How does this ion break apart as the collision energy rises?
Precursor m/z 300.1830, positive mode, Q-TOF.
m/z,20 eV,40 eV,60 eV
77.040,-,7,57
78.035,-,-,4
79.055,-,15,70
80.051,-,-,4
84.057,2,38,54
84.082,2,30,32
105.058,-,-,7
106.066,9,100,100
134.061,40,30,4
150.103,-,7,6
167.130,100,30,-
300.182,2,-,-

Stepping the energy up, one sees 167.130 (C8H15N4+) lose its lead to 106.066 (C7H8N+).
Q: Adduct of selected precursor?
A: [M+H]+
Q: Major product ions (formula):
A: 167.130 C8H15N4+, 134.061 C8H8NO+, 106.066 C7H8N+, 84.082 C5H10N+, 84.057 C3H6N3+, 77.040 C6H5+
Q: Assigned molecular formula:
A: C16H21N5O
Q: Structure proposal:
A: Cc1nc(C2CCCCN2C(=O)c2cc[nH]c2C2CC2)n[nH]1
